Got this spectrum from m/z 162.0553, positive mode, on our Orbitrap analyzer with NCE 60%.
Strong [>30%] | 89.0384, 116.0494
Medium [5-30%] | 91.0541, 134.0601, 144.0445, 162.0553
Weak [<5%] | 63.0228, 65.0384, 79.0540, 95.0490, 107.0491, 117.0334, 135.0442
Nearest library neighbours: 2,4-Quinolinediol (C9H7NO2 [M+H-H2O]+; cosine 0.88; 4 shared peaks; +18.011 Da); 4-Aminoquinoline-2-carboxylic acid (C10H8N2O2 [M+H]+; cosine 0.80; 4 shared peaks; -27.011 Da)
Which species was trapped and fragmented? [M+H]+
Which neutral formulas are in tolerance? C9H7NO2 (+2.1 ppm), C6H8FNO3 (-5.0 ppm)
Neutral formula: C9H7NO2
Elemental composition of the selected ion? C9H8NO2+
Fragment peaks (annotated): 144.0445 C9H6NO+, 134.0601 C8H8NO+, 116.0494 C8H6N+
Annotated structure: O=c1[nH]ccc2c(O)cccc12
State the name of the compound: 1,5-isoquinolinediol
